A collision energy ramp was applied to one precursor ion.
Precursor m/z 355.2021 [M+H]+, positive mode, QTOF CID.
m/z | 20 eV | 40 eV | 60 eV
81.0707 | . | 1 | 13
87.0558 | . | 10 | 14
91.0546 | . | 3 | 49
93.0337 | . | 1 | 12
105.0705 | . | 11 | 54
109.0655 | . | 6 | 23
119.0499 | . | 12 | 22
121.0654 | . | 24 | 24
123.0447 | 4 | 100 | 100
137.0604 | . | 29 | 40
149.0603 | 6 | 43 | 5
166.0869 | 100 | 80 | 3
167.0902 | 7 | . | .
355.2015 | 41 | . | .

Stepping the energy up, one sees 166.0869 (C9H12NO2+) lose its lead to 123.0447 (C7H7O2+).
Fragments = 166.0869 C9H12NO2+, 149.0603 C9H9O2+, 137.0604 C8H9O2+, 123.0447 C7H7O2+, 121.0654 C8H9O+, 119.0499 C8H7O+, 109.0655 C7H9O+, 105.0705 C8H9+
Formula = C21H26N2O3
Name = 8-hydroxy-N-[2-methyl-2-(2-methylphenyl)propyl]-2,3,4,5-tetrahydro-1,4-benzoxazepine-4-carboxamide
Smiles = Cc1ccccc1C(C)(C)CNC(=O)N1CCOc2cc(O)ccc2C1
